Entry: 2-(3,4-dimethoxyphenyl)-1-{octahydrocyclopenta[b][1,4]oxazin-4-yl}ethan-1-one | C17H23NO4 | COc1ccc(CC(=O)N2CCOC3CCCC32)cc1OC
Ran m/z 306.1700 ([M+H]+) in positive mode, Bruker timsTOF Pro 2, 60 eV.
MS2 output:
moz = { 77.039,79.054,90.047,91.054,106.041,107.049,135.045,151.076 };
intensity = { 0.14,0.12,0.16,0.21,0.16,1.00,0.28,0.91 };
label = ["C6H5+","C6H7+","C7H6+","C7H7+","C7H6O+","C7H7O+","C8H7O2+","C9H11O2+"]
